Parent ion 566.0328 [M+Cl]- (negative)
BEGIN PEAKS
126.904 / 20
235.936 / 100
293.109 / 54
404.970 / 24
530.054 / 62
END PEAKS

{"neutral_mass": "531.0631", "formula": "C21H21F3IN3O2", "fragments": "530.054 C21H20F3IN3O2-; 126.904 I-", "rdbe": "11", "class": "Benzene and substituted derivatives / Benzoic acids and derivatives", "name": "Cobimetinib", "smiles": "O=C(c1ccc(F)c(F)c1Nc1ccc(I)cc1F)N1CC(O)(C2CCCCN2)C1", "instrument": "Orbitrap ID-X", "collision_energy": "NCE 20"}
